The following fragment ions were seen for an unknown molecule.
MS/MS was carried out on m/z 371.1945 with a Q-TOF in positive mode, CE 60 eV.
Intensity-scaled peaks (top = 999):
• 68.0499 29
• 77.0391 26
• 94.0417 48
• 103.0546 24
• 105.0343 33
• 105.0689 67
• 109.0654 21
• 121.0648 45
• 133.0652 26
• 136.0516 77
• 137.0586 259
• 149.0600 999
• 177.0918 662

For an [M+Na]+ ion, the uncharged species has mass 371.1945 - 22.9892 = 348.2053 Da.
29 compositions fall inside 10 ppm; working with C19H28N2O4 (+1.1 ppm; RDBE 7).
Working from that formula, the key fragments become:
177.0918 C11H13O2+, loss of C8H15N2NaO2
149.0600 C9H9O2+, loss of C10H19N2NaO2
137.0586 C8H9O2+, loss of C11H19N2NaO2
136.0516 C8H8O2+, loss of C11H20N2NaO2
121.0648 C8H9O+, loss of C11H19N2NaO3
105.0689 C8H9+, loss of C11H19N2NaO4
94.0417 C6H6O+, loss of C13H22N2NaO3
Structure: c1(C(C)(C)NC(=O)CCNC(=O)C(C)(C)C)ccc2c(c1)OCCO2 (C19H28N2O4).
